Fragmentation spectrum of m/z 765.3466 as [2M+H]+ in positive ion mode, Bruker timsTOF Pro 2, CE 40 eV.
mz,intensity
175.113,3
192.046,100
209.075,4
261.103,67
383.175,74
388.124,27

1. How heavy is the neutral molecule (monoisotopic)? 382.1693
2. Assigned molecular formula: C22H23FN2O3
3. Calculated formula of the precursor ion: C44H47F2N4O6+
4. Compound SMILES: CCOc1ccc(C2CCCN2C(=O)c2cc3c(cc2F)NC(=O)CC3)cc1
